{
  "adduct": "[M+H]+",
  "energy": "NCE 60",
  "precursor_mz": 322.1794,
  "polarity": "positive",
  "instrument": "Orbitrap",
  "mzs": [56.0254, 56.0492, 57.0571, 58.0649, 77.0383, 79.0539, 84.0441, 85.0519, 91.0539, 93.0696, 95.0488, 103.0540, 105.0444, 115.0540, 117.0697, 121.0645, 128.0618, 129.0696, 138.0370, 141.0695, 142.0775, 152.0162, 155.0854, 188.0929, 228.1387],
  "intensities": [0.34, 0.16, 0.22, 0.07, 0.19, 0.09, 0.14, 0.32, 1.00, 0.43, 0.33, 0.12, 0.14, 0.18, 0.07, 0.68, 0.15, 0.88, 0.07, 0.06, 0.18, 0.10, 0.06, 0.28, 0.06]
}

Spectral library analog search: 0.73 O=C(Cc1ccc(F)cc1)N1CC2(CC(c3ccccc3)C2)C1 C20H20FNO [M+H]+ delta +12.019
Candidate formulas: C16H23F4NO (+1.7 ppm), C21H23NO2 (-2.4 ppm), C12H25FN5O2P (-2.7 ppm), C8H22F3N7O3 (-4.7 ppm); 13 CHNOPSFCl formulas within 5 ppm
Candidate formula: C21H23NO2
Assign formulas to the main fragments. 129.0696 C10H9+, 121.0645 C8H9O+, 95.0488 C6H7O+, 93.0696 C7H9+, 91.0539 C7H7+, 85.0519 C4H7NO+, 57.0571 C3H7N+, 56.0254 C3H4O+
Interpret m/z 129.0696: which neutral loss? C11H15NO2
Structure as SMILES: CC(Oc1ccccc1)C(=O)N1CC2(CC(c3ccccc3)C2)C1
